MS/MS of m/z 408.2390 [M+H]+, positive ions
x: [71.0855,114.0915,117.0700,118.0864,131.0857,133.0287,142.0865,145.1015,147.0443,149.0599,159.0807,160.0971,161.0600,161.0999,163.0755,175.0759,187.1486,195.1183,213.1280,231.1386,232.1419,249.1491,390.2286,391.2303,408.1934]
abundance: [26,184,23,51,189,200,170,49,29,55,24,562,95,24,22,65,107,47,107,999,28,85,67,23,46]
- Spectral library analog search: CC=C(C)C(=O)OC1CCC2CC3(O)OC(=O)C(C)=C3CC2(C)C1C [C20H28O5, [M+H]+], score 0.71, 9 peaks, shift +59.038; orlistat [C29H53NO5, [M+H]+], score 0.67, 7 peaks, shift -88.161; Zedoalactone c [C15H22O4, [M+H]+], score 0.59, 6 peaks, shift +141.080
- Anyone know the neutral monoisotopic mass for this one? 407.2308
- So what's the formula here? C22H33NO6
- Is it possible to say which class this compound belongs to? Organoheterocyclic compounds > Naphthofurans
- Natural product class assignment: Terpenoids > Sesquiterpenoids
- Which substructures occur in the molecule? ester; lactone; amide; alcohol
- Connectivity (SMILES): CC(=O)NC(C(=O)OC1CCC(C)(C)C2CC=C3C(=O)OCC3(O)C12C)C(C)C
- Identify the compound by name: Berkedrimane B
- Organisms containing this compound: Penicillium solitum
- MS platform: Orbitrap ID-X
- Which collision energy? 20% (normalized)
